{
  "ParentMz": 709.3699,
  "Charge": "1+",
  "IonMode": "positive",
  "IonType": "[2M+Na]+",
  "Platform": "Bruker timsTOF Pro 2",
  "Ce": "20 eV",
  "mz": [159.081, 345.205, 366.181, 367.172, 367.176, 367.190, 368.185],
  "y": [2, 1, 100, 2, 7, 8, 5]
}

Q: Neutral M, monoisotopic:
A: 343.1896
Q: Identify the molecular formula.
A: C19H25N3O3
Q: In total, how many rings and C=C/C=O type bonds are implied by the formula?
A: 9
Q: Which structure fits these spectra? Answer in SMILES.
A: O=C(CNC(C)c1oc2ccccc2c1C)N1CCN(C(C)=O)CC1
Q: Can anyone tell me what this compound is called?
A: 1-(4-acetylpiperazin-1-yl)-2-{[(1S)-1-(3-methyl-1-benzofuran-2-yl)ethyl]amino}ethan-1-one
